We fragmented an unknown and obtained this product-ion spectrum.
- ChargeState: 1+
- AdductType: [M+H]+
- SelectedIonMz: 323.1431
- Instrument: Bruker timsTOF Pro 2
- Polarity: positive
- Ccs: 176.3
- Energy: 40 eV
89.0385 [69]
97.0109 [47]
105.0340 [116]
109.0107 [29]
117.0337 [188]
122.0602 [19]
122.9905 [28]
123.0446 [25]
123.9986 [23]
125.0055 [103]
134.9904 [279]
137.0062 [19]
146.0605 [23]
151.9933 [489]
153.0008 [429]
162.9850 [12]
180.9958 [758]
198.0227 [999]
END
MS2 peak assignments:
198.0227 C8H8NO3S+, 180.9958 C8H5O3S+, 151.9933 C7H4O2S+
Which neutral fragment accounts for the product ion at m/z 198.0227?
C8H15N
Molecular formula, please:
C16H22N2O3S
Anyone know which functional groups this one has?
amide; sulfonamide; benzene ring
Propose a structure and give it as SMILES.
Cc1ccc(S(N)(=O)=O)c(C(=O)N(C2CC2)C(C)C2CC2)c1
